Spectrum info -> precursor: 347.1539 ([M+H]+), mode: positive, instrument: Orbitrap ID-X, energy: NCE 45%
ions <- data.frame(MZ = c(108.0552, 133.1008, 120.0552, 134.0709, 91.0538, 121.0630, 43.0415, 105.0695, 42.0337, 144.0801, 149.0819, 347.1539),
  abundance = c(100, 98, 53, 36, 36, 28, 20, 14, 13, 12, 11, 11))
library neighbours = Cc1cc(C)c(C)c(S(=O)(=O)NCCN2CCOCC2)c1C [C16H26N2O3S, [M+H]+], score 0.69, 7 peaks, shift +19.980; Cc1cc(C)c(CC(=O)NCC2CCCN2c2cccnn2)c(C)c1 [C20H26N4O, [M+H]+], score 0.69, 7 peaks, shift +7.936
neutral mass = 346.1463
formula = C17H22N4O2S
fragments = 134.0709 C7H8N3+, 133.1008 C10H13+, 121.0630 C6H7N3+, 120.0552 C6H6N3+, 108.0552 C5H6N3+
smiles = Cc1cc(C)c(C)c(S(=O)(=O)NC2CN(c3cnccn3)C2)c1C
